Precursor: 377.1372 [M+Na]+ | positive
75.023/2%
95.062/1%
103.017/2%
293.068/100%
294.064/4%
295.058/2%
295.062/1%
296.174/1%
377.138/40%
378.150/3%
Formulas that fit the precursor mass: C14H22N6O3S (+1.6 ppm), C21H22O5 (+3.5 ppm), C15H31O3PS2 (+7.8 ppm); 69 CHNOPSFCl formulas within 10 ppm
Proposed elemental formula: C14H22N6O3S
Formula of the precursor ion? C14H22N6NaO3S+
Assign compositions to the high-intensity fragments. 294.064 C9H13N5NaO3S+; 293.068 C10H14N4NaO3S+
Any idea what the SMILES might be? Cc1cc(N2CCCC(NS(=O)(=O)N(C)CCC#N)C2=O)n(C)n1
Instrument: Bruker timsTOF Pro 2
Collision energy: stepped 20/40/60 eV
CCS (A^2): 186.7
